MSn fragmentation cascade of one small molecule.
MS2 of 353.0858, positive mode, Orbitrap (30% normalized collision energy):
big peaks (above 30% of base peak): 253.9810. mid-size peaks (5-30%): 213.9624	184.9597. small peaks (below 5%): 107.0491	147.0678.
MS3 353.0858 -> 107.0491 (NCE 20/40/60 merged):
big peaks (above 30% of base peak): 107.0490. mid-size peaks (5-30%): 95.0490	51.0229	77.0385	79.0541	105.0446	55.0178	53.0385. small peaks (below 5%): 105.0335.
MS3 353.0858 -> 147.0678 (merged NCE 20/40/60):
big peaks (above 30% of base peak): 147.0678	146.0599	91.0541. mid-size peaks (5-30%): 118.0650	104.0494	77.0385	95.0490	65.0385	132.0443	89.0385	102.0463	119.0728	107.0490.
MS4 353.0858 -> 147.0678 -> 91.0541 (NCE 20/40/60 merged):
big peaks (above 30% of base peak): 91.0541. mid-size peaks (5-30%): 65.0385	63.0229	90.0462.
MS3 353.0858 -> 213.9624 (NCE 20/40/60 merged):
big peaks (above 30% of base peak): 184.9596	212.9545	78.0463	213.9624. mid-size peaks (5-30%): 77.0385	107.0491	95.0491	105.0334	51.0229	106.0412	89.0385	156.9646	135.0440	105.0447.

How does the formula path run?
C16H22BrN2O2+ -(C7H13BrNO)-> C9H9NO+
C16H22BrN2O2+ -(C8H15N2)-> C8H7BrO2+
1. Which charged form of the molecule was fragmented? [M+H]+
2. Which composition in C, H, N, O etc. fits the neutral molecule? C16H21BrN2O2
3. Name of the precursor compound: {2-bromo-4-[(cyclohexylamino)methyl]-6-methoxyphenoxy}acetonitrile
4. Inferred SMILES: COc1cc(CNC2CCCCC2)cc(Br)c1OCC#N
